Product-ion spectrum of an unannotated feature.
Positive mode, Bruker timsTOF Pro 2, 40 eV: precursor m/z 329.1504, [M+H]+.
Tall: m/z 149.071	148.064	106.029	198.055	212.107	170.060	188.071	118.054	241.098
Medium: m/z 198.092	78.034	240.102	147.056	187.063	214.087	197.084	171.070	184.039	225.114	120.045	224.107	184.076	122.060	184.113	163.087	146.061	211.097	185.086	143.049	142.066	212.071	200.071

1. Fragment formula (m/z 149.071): C8H9N2O+
2. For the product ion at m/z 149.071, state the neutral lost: C10H12O3
3. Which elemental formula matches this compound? C18H20N2O4
4. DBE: 10
5. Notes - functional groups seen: carboxylic acid, amide, benzene ring, pyridine
6. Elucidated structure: CC(C)c1ccccc1OCCNC(=O)c1ccc(C(=O)O)nc1
